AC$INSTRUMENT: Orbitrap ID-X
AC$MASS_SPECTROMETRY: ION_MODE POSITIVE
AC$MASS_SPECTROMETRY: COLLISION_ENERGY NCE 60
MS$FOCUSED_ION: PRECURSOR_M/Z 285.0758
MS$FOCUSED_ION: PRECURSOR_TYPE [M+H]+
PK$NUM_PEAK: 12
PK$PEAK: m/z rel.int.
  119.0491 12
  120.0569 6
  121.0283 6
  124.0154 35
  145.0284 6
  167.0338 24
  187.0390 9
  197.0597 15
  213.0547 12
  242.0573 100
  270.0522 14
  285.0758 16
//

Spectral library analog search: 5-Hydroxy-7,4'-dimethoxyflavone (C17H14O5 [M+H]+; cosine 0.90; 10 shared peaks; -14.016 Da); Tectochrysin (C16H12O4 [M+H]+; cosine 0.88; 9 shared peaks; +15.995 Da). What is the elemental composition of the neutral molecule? C16H12O5. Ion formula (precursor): C16H13O5+. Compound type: O-methylated flavonoids. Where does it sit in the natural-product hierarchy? Shikimates and Phenylpropanoids / Flavonoids. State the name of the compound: Genkwanin. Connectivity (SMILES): COc1cc(O)c2c(=O)cc(-c3ccc(O)cc3)oc2c1.
